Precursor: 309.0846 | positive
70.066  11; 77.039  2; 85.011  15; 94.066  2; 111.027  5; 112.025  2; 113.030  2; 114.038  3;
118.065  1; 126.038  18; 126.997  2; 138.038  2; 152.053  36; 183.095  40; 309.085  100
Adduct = [M+H]+
Formula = C13H16N4OS2
Fragments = 183.095 C9H15N2S+, 152.053 C8H10NS+, 126.038 C6H8NS+, 114.038 C5H8NS+, 111.027 C6H7S+, 70.066 C4H8N+
Smiles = c1sncc1NC(=O)N(C)C1CCCc2nc(C)sc21
Instrument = Bruker timsTOF Pro 2
Collision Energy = 20/40/60 eV combined
Ccs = 174.9
